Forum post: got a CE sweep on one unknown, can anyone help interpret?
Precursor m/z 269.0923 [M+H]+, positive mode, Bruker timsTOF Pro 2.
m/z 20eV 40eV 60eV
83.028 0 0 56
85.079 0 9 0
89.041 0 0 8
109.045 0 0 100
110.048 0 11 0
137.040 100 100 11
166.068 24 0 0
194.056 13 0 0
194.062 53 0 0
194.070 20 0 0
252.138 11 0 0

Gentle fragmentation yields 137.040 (C8H6FO+) as the main ion, while stronger fragmentation makes 109.045 (C7H6F+) the main ion.
Annotate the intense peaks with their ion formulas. 194.062 C10H9FNO2+; 137.040 C8H6FO+; 109.045 C7H6F+. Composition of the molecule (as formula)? C12H13FN2O4. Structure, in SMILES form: C(=O)(CNC(=O)c1cc(C)ccc1F)NCC(=O)O.
